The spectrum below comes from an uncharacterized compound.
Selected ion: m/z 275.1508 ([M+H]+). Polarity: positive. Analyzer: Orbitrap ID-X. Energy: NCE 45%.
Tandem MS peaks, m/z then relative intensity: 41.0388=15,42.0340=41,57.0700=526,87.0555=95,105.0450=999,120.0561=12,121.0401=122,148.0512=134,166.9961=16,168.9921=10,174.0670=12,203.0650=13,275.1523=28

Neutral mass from [M+H]+: 275.1508 - 1.0073 = 274.1435 Da.
Neutral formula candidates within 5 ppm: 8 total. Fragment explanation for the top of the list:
C14H18N4O2 +2.0 ppm, 98%
C11H19FN4O3 -2.2 ppm, 34%
C12H23N2O3P -4.0 ppm, 34%
C13H23ClN2O2 -4.7 ppm, 34%
Result: C14H18N4O2 explains the most MS/MS signal at +2.0 ppm, RDBE 8.
Sub-formulas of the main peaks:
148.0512 C7H6N3O+, loss of C7H13NO
57.0700 C4H9+, loss of C10H10N4O2; butyl cation
42.0340 C2H4N+, loss of C12H15N3O2
Structural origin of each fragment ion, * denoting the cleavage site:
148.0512 *c1nc(-c2ccncc2)no1
57.0700 *C(C)(C)C
Annotation: CC(NC(=O)C(C)(C)C)c1nc(-c2ccncc2)no1, C14H18N4O2
